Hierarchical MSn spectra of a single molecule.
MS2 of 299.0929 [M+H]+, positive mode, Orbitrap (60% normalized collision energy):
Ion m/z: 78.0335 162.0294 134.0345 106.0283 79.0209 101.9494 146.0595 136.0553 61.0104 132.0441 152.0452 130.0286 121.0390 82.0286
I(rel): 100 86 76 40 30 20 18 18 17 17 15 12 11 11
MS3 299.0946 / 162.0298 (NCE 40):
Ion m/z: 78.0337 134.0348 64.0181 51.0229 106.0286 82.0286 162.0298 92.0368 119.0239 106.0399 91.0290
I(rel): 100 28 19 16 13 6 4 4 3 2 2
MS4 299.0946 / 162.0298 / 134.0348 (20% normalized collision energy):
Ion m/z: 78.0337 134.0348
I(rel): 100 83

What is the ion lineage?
C15H12FN4O2+, minus C8H8FN gives C7H4N3O2+, minus CO gives C6H4N3O+
Write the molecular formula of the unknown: C15H11FN4O2
Canonical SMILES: c12ccc(F)cc1CCN2C(=O)c1ccc2n[nH]c(=O)n2c1
